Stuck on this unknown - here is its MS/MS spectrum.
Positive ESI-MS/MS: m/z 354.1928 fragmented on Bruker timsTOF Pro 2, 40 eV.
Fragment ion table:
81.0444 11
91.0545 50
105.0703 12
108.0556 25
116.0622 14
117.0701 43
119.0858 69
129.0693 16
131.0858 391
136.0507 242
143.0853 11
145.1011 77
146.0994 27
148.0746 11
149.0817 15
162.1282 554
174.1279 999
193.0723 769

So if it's [M+H]+, the molecule itself is 354.1928 - 1.0073 = 353.1855 Da.
34 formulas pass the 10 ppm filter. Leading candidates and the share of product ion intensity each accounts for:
C19H23N5O2 +1.0 ppm, 98%
C16H24FN5O3 -2.2 ppm, 98%
C19H31NOS2 +2.3 ppm, 89%
C17H28N3O3P -3.7 ppm, 74%
C16H27N5O2S -8.6 ppm, 98%
Tied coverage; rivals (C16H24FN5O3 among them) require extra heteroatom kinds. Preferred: C19H23N5O2, +1.0 ppm, RDBE 11.
How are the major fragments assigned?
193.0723 C8H9N4O2+, loss of C11H15N
174.1279 C12H16N+, loss of C7H8N4O2
162.1282 C11H16N+, loss of C8H8N4O2
145.1011 C11H13+, loss of C8H11N5O2
131.0858 C10H11+, loss of C9H13N5O2
119.0858 C9H11+, loss of C10H13N5O2
91.0545 C7H7+, loss of C12H17N5O2; benzyl/tropylium
Parts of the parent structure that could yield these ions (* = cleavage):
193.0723 *Cc1nc2c(=O)n(C)c(=O)n(C)c2[nH]1
174.1279 *CN1CCCc2ccccc2CC1
162.1282 *N1CCCc2ccccc2CC1
145.1011 *CCCc1ccccc1CC*
Taken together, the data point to 8-[(1,2,3,4,5,6-hexahydro-3-benzazocin-3-yl)methyl]-1,3-dimethyl-2,3,6,9-tetrahydro-1H-purine-2,6-dione (C19H23N5O2; Cn1c(=O)c2nc(CN3CCCc4ccccc4CC3)[nH]c2n(C)c1=O).
